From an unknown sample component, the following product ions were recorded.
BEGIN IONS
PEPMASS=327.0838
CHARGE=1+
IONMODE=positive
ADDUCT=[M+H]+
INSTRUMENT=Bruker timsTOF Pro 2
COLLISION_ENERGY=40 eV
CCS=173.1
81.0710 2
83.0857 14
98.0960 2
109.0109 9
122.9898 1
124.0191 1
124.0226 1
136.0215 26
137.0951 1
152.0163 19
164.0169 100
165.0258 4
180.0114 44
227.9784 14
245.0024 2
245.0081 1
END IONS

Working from [M+H]+: M = 327.0838 - 1.0073 = 326.0765 Da.
Considering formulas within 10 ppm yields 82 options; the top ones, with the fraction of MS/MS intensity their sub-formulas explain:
C12H12F2N6OS +1.2 ppm, 93%
C14H18N2O3S2 +2.0 ppm, 98%
C9H13F3N6O2S -2.3 ppm, 98%
Tie-break: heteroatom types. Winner C14H18N2O3S2 (+2.0 ppm, RDBE 7); runner-up C9H13F3N6O2S needs more element kinds.
Sub-formulas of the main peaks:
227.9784 C8H6NO3S2+, loss of C6H13N
165.0258 C8H7NOS+, loss of C6H12NO2S
164.0169 C8H6NOS+, loss of C6H13NO2S
152.0163 C7H6NOS+, loss of C7H13NO2S
136.0215 C7H6NS+, loss of C7H13NO3S
83.0857 C6H11+, loss of C8H8N2O3S2
Fragment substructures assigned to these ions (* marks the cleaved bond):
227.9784 *S(=O)(=O)c1ccc2c(c1)sc(=O)n2C
165.0258 *c1ccc2c(c1)sc(=O)n2C
164.0169 *c1ccc2c(c1)sc(=O)n2C
152.0163 *c1ccc2c(c1)sc(=O)n2*
Answer: C14H18N2O3S2, Cn1c(=O)sc2cc(S(=O)(=O)N3CCCC3(C)C)ccc21
